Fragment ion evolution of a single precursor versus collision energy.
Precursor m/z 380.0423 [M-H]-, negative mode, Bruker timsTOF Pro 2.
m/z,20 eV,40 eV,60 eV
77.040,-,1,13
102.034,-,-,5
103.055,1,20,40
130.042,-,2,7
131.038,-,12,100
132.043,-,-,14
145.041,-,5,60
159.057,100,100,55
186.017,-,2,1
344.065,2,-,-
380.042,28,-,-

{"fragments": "159.057 C9H7N2O-, 145.041 C8H5N2O-, 77.040 C6H5-", "formula": "C17H11ClF3N3O2", "smiles": "O=C(Cn1ncc(=O)c2ccccc21)Nc1c(Cl)cccc1C(F)(F)F"}
